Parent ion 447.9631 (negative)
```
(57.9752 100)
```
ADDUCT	[M-H]-
FORMULA	C16H11ClF3N3OS3
SMILES	c1(C=C2SC(=S)NC2=O)c(C(F)(F)F)nn(C)c1SCc1ccc(Cl)cc1
NAME	ADAMTS-5 inhibitor
INSTRUMENT	Orbitrap ID-X
COLLISION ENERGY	NCE 60
